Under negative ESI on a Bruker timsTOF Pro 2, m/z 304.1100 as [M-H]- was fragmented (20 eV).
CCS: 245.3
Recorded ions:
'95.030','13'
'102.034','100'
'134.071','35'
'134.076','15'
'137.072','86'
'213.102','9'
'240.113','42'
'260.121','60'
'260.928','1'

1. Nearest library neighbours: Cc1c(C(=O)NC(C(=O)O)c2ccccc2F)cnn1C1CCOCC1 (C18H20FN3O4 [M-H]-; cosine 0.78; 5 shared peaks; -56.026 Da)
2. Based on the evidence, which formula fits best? C15H16FN3O3
3. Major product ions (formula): 260.121 C14H15FN3O-; 240.113 C14H14N3O-; 137.072 C7H9N2O-; 134.071 C7H8N3-; 102.034 C7H4N-
4. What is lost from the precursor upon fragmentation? CO2 (carbon dioxide) to 260.121
5. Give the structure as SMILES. Cc1nn(C)c(C)c1C(=O)NC(C(=O)O)c1ccccc1F
6. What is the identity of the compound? 2-(2-fluorophenyl)-2-[(1,3,5-trimethyl-1H-pyrazol-4-yl)formamido]acetic acid
